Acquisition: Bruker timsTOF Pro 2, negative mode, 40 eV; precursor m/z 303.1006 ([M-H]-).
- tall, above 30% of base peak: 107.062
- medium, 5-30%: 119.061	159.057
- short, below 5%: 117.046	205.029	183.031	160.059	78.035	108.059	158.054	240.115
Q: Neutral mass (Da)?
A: 304.1091
Q: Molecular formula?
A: C15H17ClN4O
Q: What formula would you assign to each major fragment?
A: 159.057 C9H7N2O-, 119.061 C7H7N2-, 117.046 C7H5N2-, 107.062 C6H7N2-
Q: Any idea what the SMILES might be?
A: CNc1ccc(Cl)c(C(=O)N2CCCC2c2ccn[nH]2)c1
Q: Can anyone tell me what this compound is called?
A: 4-chloro-N-methyl-3-[2-(1H-pyrazol-5-yl)pyrrolidine-1-carbonyl]aniline
